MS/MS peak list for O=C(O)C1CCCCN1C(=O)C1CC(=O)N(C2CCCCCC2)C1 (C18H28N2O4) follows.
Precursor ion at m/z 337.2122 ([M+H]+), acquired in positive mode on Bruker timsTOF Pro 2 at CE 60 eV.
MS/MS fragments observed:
strong, > 30 %:
84.0815
medium, 5–30 %:
128.0710 130.0867 138.0913
weak, ≤ 5 %:
84.0450 97.1019 212.0919
